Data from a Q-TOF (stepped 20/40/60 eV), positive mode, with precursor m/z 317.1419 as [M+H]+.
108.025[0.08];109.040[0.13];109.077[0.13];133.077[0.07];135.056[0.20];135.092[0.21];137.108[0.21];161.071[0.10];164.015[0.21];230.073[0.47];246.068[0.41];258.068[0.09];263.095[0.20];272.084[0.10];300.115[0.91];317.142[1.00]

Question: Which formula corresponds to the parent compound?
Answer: C16H17FN4O2
Question: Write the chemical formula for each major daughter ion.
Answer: 300.115 C16H15FN3O2+, 272.084 C14H11FN3O2+, 263.095 C12H12FN4O2+, 246.068 C12H9FN3O2+, 230.073 C12H9FN3O+, 164.015 C8H3FNO2+, 161.071 C9H9N2O+, 135.056 C7H7N2O+
Question: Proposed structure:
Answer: Cn1ncc(C2CCC2)c1C(=O)Nc1ccc(F)c(C(N)=O)c1
